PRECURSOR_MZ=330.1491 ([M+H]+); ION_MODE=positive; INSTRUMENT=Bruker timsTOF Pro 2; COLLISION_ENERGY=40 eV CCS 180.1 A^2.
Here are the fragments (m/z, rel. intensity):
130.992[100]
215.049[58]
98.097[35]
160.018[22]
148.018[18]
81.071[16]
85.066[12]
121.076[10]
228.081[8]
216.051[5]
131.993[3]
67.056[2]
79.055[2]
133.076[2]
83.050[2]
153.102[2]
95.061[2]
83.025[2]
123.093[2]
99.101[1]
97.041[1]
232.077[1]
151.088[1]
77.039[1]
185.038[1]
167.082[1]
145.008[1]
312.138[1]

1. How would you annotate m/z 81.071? C6H9+
2. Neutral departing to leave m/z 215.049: C6H13NO
3. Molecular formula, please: C14H23N3O4S
4. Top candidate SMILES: O=S(=O)(NC1CCCCC1O)c1cnn(C2CCOCC2)c1
